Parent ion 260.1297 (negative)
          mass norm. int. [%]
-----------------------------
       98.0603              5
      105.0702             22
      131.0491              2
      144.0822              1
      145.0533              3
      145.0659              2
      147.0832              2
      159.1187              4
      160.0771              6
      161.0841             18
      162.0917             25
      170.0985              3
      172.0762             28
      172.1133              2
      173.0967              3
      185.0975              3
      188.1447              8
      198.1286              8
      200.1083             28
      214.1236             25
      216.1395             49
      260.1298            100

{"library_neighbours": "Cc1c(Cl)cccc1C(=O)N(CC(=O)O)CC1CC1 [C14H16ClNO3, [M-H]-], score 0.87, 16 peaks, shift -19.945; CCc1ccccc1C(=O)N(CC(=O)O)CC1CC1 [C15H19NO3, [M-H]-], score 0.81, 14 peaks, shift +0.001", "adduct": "[M-H]-", "candidate_formulas": "C15H19NO3 (+1.8 ppm), C10H20ClN5O (+5.1 ppm), C10H19F4NO2 (+6.8 ppm), C13H16FN5 (-7.6 ppm); 9 CHNOPSFCl formulas within 10 ppm", "formula": "C15H19NO3", "precursor_ion": "C15H18NO3-", "rdbe": "7", "smiles": "Cc1cccc(C(=O)N(CC(=O)O)CC2CC2)c1C", "instrument": "Bruker timsTOF Pro 2", "collision_energy": "20 eV", "ccs": "167.1"}
